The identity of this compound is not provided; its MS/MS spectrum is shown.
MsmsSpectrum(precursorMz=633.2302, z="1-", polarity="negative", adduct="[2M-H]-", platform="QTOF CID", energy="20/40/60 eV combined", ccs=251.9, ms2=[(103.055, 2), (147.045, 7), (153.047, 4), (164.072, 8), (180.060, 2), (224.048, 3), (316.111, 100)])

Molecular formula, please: C18H20ClNO2. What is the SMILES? Cc1cc(Cl)cc(C)c1CNC(Cc1ccccc1)C(=O)O. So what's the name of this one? (2R)-2-{[(4-chloro-2,6-dimethylphenyl)methyl]amino}-3-phenylpropanoic acid.
